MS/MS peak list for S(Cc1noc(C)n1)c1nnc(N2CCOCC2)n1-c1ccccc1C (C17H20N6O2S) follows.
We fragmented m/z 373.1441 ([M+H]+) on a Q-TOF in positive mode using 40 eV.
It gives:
peak 171.0346 / 114 | peak 203.1189 / 192 | peak 219.0716 / 1000 "C10H11N4S+" | peak 231.0711 / 143 "C11H11N4S+" | peak 275.0974 / 119 "C13H15N4OS+" | peak 276.1046 / 537 | peak 277.1121 / 512 "C13H17N4OS+" | peak 373.1451 / 163 "C17H21N6O2S+"
